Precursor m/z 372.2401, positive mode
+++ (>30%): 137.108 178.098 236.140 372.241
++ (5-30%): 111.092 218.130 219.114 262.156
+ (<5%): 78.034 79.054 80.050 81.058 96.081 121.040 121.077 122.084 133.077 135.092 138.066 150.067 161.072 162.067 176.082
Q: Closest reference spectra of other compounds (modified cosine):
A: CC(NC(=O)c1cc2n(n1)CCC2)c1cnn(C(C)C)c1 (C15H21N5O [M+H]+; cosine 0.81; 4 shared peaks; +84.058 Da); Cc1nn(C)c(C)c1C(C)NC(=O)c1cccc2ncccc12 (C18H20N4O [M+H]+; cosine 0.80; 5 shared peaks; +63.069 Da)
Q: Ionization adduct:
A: [M+H]+
Q: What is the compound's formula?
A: C20H29N5O2
Q: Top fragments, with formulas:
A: 262.156 C14H20N3O2+; 236.140 C12H18N3O2+; 219.114 C12H15N2O2+; 218.130 C12H16N3O+; 178.098 C9H12N3O+; 137.108 C8H13N2+; 135.092 C8H11N2+; 111.092 C6H11N2+
Q: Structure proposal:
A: c1nc(N2CC(C)OC(C)C2)ccc1C(=O)NC(C)c1c(C)nn(C)c1C
Q: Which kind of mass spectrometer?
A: Bruker timsTOF Pro 2
Q: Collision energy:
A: stepped 20/40/60 eV
Q: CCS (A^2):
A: 207.0
